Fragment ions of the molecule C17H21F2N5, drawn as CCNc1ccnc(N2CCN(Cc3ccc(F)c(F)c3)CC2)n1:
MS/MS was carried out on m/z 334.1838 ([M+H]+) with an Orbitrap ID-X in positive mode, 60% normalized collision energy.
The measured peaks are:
large (over 30%) | 127.0351 [C7H5F2+], 165.1133 [C8H13N4+]
medium (5 to 30%) | 69.0446, 95.0602 [C5H7N2+], 137.0820 [C6H9N4+], 139.0976 [C6H11N4+], 151.0976 [C7H11N4+], 163.0977 [C8H11N4+], 191.1289 [C10H15N4+]
small (up to 5%) | 94.0398 [C4H4N3+], 97.0758 [C5H9N2+], 122.0710 [C6H8N3+], 123.0914, 150.0898 [C7H10N4+]
